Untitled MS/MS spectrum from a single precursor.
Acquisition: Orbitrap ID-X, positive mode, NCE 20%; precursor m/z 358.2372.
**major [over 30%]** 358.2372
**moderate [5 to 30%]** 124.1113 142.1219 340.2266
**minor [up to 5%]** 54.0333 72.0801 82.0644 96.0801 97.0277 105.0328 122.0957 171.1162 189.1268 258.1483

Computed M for [M+H]+: 358.2372 - 1.0073 = 357.2299
Searched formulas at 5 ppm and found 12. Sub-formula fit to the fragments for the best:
C22H31NO3 -1.3 ppm, 100%
C15H31N7OS -3.2 ppm, 93%
C19H32FNO4 -4.5 ppm, 92%
Preferred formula C22H31NO3 -- -1.3 ppm, RDBE 8, strongest fragment support.
What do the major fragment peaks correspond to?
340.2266 C22H30NO2+, loss of water (H2O)
142.1219 C8H16NO+, loss of C14H16O2
124.1113 C8H14N+, loss of C14H18O3
97.0277 C5H5O2+, loss of C17H27NO
Cleavage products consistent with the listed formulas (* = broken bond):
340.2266 *C(C(=O)OCC#CCN(CC)CC)(c1ccccc1)C1CCCCC1
142.1219 *OCC#CCN(CC)CC
124.1113 *CC#CCN(CC)CC
97.0277 *CC#CCOC(*)=O
Spectrum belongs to oxybutynin (C22H31NO3); structure given as CCN(CC)CC#CCOC(=O)C(O)(c1ccccc1)C1CCCCC1.
Which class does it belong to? Benzenoids > Benzene and substituted derivatives
